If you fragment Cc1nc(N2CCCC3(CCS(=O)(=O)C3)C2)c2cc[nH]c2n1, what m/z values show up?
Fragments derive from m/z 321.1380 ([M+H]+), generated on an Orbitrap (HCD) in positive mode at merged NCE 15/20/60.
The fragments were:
DOMINANT (>30%):
229.1450, 321.1379
INTERMEDIATE (5-30%):
161.0822, 201.1136
MINOR (<5%):
67.0541, 81.0698, 107.0603, 108.0556, 132.0557, 149.0822
